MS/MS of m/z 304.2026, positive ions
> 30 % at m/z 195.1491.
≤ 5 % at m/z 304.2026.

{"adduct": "[M+H]+", "candidate_formulas": "C10H25N9S (-0.1 ppm), C14H26FN3O3 (-1.6 ppm), C17H25N3O2 (+2.1 ppm), C15H30NO3P (-3.3 ppm), C12H26ClN7 (+5.0 ppm); 6 CHNOPSFCl formulas within 5 ppm", "formula": "C17H25N3O2", "precursor_ion": "C17H26N3O2+", "fragments": "195.1491 C11H19N2O+", "smiles": "Cc1cnccc1OCC1CCN(C2CCCNC2=O)CC1", "instrument": "Orbitrap ID-X", "collision_energy": "NCE 15"}
